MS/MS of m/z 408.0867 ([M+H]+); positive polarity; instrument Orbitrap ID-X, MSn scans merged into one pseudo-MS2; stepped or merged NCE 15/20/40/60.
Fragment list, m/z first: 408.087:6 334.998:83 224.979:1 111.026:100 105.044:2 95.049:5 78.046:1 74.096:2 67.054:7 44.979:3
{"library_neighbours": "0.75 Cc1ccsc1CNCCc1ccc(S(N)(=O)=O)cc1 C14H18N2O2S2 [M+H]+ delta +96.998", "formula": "C18H21N3O2S3", "fragments": "334.998 C14H11N2O2S3+, 111.026 C6H7S+, 95.049 C6H7O+", "groups": "amide, thioether, thiophene, pyrimidine", "smiles": "CCN(CC)C(=O)CSc1nc2ccsc2c(=O)n1CCc1cccs1"}
